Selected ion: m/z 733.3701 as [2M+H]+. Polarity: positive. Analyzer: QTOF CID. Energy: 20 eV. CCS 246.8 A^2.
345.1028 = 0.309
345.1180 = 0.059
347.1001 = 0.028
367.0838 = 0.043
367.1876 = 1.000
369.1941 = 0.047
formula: C19H22N6O2
precursor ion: C38H45N12O4+
fragments: 367.1876 C19H23N6O2+
